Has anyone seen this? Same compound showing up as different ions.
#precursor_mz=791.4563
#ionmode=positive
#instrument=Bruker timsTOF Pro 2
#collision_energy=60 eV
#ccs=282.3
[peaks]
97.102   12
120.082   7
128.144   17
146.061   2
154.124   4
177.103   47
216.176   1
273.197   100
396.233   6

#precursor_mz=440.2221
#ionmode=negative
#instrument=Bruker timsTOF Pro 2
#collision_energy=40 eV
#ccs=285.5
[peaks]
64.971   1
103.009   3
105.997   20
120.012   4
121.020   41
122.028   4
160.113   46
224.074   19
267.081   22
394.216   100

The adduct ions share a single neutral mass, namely 395.2245 from 791.4563 as [2M+H]+, 395.2239 from 440.2221 as [M+HCOO]-.
Provide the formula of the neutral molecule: C20H33N3O3S. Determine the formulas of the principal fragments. from the [M+HCOO]- precursor, 394.216 C20H32N3O3S-; 224.074 C11H14NO2S-; 122.028 C3H8NO2S-; 121.020 C3H7NO2S-; 105.997 C2H4NO2S-. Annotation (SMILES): CC1CCC(N(C)C(=O)NCc2ccc(CS(=O)(=O)NC(C)C)cc2)CC1.
